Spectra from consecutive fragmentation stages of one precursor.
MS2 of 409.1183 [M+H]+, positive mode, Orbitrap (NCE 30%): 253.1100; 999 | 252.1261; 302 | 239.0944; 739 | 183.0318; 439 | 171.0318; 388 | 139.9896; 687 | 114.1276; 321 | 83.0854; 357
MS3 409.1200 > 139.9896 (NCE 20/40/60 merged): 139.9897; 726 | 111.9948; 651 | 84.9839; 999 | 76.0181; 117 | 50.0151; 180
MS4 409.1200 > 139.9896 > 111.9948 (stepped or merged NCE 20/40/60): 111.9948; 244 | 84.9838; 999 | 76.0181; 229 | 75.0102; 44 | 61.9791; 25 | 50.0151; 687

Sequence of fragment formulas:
C19H23Cl2N4O2+ -(C13H20ClN3O)-> C6H3ClNO+ -(CO)-> C5H3ClN+
Formula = C19H22Cl2N4O2
Smiles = CC(C)CC(CN(C)C(=O)c1ccncc1Cl)NC(=O)c1ccncc1Cl
